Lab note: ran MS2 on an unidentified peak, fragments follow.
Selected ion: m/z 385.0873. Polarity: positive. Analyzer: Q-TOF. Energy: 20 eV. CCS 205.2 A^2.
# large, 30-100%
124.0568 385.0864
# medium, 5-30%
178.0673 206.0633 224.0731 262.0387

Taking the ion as [M+H]+, the neutral mass is 385.0873 - 1.0073 = 384.0800 Da.
Taking C16H17FN2O6S from the 192 candidates at 10 ppm (+2.3 ppm error, RDBE 9).
Key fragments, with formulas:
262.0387 C9H12NO6S+, loss of C7H6FN
178.0673 C10H9FNO+, loss of C6H9NO5S
124.0568 C7H7FN+, loss of C9H11NO6S
ID: O=C(O)C1CS(=O)(=O)CCN1C(=O)C1CC(=O)N(c2ccccc2F)C1  FORMULA: C16H17FN2O6S
